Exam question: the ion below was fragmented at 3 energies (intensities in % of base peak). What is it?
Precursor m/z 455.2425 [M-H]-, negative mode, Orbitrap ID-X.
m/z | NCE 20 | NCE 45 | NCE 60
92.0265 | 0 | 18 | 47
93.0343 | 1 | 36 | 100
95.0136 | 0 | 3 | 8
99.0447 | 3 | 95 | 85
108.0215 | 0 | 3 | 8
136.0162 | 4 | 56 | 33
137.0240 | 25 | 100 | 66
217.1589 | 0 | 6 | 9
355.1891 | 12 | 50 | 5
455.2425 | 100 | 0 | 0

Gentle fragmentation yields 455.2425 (C27H35O6-) as the main ion, while stronger fragmentation makes 93.0343 (C6H5O-) the main ion.
- What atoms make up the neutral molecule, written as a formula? C27H36O6
- What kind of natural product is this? Terpenoids > Sesquiterpenoids
- Elucidated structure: CC=C(C)C(=O)OC1C=C(C)CC(OC(=O)c2ccc(O)cc2)C2C1(C)CCC2(O)C(C)C
- Best-known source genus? Ferula
